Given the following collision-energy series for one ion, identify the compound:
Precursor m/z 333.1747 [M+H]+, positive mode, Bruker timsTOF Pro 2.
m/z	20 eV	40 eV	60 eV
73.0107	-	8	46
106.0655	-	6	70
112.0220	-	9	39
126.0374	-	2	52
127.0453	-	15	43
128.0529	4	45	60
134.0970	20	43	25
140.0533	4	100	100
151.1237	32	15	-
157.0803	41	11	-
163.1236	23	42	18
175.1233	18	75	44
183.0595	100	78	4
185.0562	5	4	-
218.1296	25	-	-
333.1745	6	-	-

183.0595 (C8H11N2OS+) rules the low-energy spectrum, and 140.0533 (C7H10NS+) rules the high-energy one.
Question: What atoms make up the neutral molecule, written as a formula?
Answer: C17H24N4OS
Question: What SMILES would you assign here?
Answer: Cc1cnc(C(C)CNC(=O)NCc2cccc(N(C)C)c2)s1
